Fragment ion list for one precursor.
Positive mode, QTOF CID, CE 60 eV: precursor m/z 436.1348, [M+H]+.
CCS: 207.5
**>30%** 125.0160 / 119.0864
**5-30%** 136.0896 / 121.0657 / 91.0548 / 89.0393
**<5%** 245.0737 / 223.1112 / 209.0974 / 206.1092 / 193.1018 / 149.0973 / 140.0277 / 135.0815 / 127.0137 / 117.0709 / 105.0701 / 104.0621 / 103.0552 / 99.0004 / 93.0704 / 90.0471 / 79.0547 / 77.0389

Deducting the [M+H]+ adduct from the precursor gives 436.1348 - 1.0073 = 435.1275 Da.
Taking C22H26ClNO4S from the 215 candidates at 10 ppm (+1.0 ppm error, RDBE 10).
Fragment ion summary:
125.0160 C7H6Cl+, loss of C15H21NO4S; chlorobenzyl
121.0657 C8H9O+, loss of C14H18ClNO3S
119.0864 C9H11+, loss of C13H16ClNO4S
91.0548 C7H7+, loss of C15H20ClNO4S; benzyl/tropylium
89.0393 C7H5+, loss of C15H22ClNO4S
So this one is N-[(3-chlorophenyl)methyl]-N-(1,1-dioxo-1lambda6-thiolan-3-yl)-2-(2,4,6-trimethylphenoxy)acetamide, C22H26ClNO4S, with SMILES Cc1cc(C)c(OCC(=O)N(Cc2cccc(Cl)c2)C2CCS(=O)(=O)C2)c(C)c1.
